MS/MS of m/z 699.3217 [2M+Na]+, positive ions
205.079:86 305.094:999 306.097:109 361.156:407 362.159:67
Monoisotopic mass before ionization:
338.1664
Which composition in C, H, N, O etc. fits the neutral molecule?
C17H26N2O3S
Formula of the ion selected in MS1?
C34H52N4NaO6S2+
Identify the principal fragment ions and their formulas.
361.156 C17H26N2NaO3S+; 205.079 C11H13N2S+
Suggested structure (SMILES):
Cc1csc(C2CCN(C(=O)CCC(=O)OC(C)(C)C)CC2)n1
Instrument:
Bruker timsTOF Pro 2
CE:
40 eV
CCS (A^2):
269.5
